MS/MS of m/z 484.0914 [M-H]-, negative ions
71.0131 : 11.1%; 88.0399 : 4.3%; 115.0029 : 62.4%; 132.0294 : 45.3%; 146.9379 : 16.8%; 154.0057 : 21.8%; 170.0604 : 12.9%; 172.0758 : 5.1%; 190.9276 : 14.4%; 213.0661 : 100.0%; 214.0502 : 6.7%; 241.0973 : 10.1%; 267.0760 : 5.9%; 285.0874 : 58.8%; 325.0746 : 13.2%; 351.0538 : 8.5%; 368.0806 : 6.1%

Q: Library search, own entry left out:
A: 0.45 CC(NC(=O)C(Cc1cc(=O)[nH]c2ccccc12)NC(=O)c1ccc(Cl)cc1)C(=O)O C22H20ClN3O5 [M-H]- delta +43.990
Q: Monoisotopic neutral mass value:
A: 485.0990
Q: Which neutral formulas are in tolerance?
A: C23H20ClN3O7 (-0.6 ppm), C21H28Cl2F3NS2 (-1.1 ppm), C21H15F3N7O2P (+2.0 ppm), C21H25Cl2F4NOS (+3.4 ppm), C18H22ClFN7O2PS (+4.3 ppm); 203 CHNOPSFCl formulas within 5 ppm
Q: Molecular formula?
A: C23H20ClN3O7
Q: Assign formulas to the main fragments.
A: 325.0746 C18H14ClN2O2-; 285.0874 C15H13N2O4-; 213.0661 C12H9N2O2-
Q: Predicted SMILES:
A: c1(=O)cc(CC(NC(=O)c2ccc(Cl)cc2)C(=O)NC(CC(=O)O)C(=O)O)c2ccccc2[nH]1
Q: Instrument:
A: Orbitrap ID-X
Q: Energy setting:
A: NCE 30%
